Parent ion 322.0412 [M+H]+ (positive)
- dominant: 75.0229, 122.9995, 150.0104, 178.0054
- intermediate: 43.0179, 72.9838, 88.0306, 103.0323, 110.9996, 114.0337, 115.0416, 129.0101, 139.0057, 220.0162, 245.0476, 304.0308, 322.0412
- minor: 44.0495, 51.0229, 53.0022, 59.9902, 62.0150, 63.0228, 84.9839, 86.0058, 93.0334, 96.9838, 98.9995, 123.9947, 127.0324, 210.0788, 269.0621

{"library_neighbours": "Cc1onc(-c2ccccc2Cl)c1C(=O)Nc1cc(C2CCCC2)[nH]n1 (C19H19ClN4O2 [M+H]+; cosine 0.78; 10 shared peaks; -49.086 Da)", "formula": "C14H12ClN3O2S", "fragments": "220.0162 C11H7ClNO2+, 178.0054 C9H5ClNO+, 150.0104 C8H5ClN+, 103.0323 C3H7N2S+, 75.0229 C6H3+", "smiles": "Cc1onc(-c2ccccc2Cl)c1C(=O)NC1=NCCS1", "instrument": "Orbitrap ID-X, MSn scans merged into one pseudo-MS2", "collision_energy": "NCE 20/30/40/60 merged"}
